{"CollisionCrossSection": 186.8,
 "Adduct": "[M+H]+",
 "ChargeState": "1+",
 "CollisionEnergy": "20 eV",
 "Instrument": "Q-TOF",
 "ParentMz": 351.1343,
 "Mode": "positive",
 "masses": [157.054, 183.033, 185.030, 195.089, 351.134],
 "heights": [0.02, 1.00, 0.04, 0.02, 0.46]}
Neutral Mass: 350.1258
Candidate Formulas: C10H22ClF3N6S (+0.8 ppm), C20H18N2O4 (+1.0 ppm), C15H19ClN6O2 (+3.5 ppm), C21H19FN2S (+4.9 ppm); 89 CHNOPSFCl formulas within 10 ppm
Formula: C15H19ClN6O2
Precursor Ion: C15H20ClN6O2+
Fragments: 183.033 C8H8ClN2O+
Smiles: CN(C)c1ncc(C(=O)NCC2CCC(c3ncn[nH]3)O2)cc1Cl
Name: 5-chloro-6-(dimethylamino)-N-{[(2R,5S)-5-(1H-1,2,4-triazol-5-yl)oxolan-2-yl]methyl}pyridine-3-carboxamide
